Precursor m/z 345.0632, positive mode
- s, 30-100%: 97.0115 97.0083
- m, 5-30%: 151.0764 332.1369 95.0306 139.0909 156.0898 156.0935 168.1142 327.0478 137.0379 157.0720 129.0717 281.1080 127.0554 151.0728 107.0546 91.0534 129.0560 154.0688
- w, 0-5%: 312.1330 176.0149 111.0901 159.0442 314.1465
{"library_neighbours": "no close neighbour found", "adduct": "[M+H]+", "formula": "C13H11F3N4O2S", "rdbe": "9", "smiles": "Cn1ncc(C#N)c1NS(=O)(=O)Cc1ccccc1C(F)(F)F", "instrument": "Bruker timsTOF Pro 2", "collision_energy": "20/40/60 eV combined", "ccs": "176.1"}
